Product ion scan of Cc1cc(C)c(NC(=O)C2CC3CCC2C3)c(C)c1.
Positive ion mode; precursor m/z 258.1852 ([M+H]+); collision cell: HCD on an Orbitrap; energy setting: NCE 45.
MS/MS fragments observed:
# mz | Int. [%] | assignment
67.054 | 5 | C5H7+
95.085 | 100 | C7H11+
119.085 | 6 | C9H11+
121.088 | 13 | C8H11N+
123.080 | 4 | C8H11O+
136.112 | 80 | C9H14N+
258.186 | 18 | C17H24NO+
